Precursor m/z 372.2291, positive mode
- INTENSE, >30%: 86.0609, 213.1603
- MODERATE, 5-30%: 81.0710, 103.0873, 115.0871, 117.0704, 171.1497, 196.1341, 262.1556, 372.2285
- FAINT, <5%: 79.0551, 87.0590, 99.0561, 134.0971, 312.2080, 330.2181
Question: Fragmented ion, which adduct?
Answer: [M+H]+
Question: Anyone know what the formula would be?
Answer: C21H29N3O3
Question: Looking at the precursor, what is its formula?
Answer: C21H30N3O3+
Question: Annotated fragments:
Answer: 213.1603 C11H21N2O2+; 115.0871 C5H11N2O+; 86.0609 C4H8NO+
Question: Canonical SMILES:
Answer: CC(=O)N1CCN(C(=O)NC2Cc3ccccc3C2)CCC12CCOCC2
Question: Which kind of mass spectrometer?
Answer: Bruker timsTOF Pro 2
Question: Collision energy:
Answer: stepped 20/40/60 eV
Question: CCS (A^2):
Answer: 184.5
